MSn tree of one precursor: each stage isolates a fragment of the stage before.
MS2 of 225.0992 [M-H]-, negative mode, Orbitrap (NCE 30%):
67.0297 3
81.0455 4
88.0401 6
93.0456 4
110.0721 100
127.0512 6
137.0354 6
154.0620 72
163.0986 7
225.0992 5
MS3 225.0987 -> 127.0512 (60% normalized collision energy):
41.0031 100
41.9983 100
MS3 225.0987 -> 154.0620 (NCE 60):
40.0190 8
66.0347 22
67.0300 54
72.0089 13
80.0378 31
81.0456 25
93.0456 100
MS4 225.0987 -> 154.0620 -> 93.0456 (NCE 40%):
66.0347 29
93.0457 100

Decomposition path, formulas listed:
C9H13N4O3- -(C4H6N2O)-> C5H7N2O2-
C9H13N4O3- -(C3H5NO)-> C6H8N3O2- -(CH3NO2)-> C5H5N2-
Which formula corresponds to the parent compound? C9H14N4O3
Name: L-Carnosine
SMILES: NCCC(=O)NC(Cc1cnc[nH]1)C(=O)O
Organisms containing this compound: Homo sapiens
